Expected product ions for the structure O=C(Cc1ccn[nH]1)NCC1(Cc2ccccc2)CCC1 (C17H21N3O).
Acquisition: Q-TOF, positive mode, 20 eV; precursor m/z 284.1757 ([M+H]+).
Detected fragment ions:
over 30%: 91.054 [C7H7+] 109.040 [C5H5N2O+] 126.067 [C5H8N3O+] 284.176 [C17H22N3O+]
5 to 30%: 81.045 [C4H5N2+] 81.070 [C6H9+] 108.056 [C5H6N3+] 117.070 [C9H9+] 159.117 [C12H15+] 176.144 [C12H18N+]
